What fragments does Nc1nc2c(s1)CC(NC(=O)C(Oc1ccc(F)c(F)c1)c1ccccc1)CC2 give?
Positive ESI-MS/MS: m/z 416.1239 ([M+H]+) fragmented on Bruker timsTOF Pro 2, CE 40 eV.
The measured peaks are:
strong (>30%): 151.033 [C7H7N2S+] 152.041 [C7H8N2S+] 153.046
medium (5-30%): 91.054 [C7H7+] 119.060 154.036 167.086 168.059 [C7H10N3S+]
CCS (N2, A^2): 191.6
